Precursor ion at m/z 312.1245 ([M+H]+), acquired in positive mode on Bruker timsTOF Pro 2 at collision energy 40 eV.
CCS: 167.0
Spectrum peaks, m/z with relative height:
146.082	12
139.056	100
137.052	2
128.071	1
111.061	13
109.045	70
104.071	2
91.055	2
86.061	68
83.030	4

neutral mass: 311.1169
precursor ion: C15H19FNO5+
fragments: 146.082 C6H12NO3+, 139.056 C8H8FO+, 111.061 C7H8F+, 109.045 C7H6F+, 86.061 C4H8NO+, 83.030 C5H4F+
diagnostic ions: 109.045 = fluorobenzyl
formula: C15H18FNO5
name: 2-{4-[2-(5-fluoro-2-methoxyphenyl)acetyl]morpholin-3-yl}acetic acid
smiles: COc1ccc(F)cc1CC(=O)N1CCOCC1CC(=O)O
